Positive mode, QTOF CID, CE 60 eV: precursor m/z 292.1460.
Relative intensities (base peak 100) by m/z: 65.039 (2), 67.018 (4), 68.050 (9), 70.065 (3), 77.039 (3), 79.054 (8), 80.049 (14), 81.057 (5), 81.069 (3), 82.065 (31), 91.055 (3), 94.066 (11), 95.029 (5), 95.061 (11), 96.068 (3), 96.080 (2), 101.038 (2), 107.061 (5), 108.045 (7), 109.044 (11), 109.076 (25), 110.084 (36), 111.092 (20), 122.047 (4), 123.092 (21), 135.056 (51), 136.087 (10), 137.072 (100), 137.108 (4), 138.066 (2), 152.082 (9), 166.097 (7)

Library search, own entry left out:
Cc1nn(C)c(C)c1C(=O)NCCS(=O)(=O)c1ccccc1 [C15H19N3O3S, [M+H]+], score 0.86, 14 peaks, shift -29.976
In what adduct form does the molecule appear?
[M+H]+
What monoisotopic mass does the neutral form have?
291.1383
Formula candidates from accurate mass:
C7H20ClF2N7O (+0.5 ppm), C15H18FN3O2 (+1.4 ppm), C12H19F2N3O3 (-2.5 ppm), C14H23ClFNO2 (-4.8 ppm); 18 CHNOPSFCl formulas within 10 ppm
Which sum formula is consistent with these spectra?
C15H18FN3O2
Identify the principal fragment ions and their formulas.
135.056 C7H7N2O+, 111.092 C6H11N2+, 110.084 C6H10N2+, 109.076 C6H9N2+, 109.044 C7H6F+, 95.061 C5H7N2+, 94.066 C6H8N+, 80.049 C5H6N+
Determine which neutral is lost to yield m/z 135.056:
C8H12FNO
Annotated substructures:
amide; benzene ring; pyrazole; aryl fluoride
Any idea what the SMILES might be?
Cc1nn(C)c(C)c1C(=O)NCCOc1cccc(F)c1
